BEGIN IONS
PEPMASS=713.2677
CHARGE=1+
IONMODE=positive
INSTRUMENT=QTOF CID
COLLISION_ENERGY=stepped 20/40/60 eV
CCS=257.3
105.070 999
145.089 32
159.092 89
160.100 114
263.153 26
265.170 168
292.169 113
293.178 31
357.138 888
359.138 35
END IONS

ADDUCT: [2M+H]+
FORMULA: C18H20N4O2S
FRAGMENTS: 105.070 C8H9+
GROUPS: sulfone, benzene ring
SMILES: Cc1ccc(CS(=O)(=O)Cc2nnnn2-c2c(C)cccc2C)cc1
